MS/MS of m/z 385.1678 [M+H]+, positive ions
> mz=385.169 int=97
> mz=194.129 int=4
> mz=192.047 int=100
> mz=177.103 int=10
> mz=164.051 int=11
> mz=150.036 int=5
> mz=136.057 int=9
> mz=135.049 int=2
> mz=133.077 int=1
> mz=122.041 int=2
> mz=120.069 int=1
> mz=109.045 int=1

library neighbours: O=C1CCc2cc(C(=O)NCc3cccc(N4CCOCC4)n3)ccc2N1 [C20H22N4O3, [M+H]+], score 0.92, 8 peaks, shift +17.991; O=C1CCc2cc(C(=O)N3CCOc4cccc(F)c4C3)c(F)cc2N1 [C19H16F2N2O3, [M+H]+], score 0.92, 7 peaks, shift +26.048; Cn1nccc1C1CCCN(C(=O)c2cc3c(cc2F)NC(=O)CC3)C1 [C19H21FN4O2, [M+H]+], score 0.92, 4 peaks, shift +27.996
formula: C20H21FN4O3
groups: amide, lactam, benzene ring, pyridine, morpholine, aryl fluoride
smiles: O=C1CCc2cc(C(=O)NCc3cccc(N4CCOCC4)n3)c(F)cc2N1
instrument: Bruker timsTOF Pro 2
collision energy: 20/40/60 eV combined
ccs: 194.8
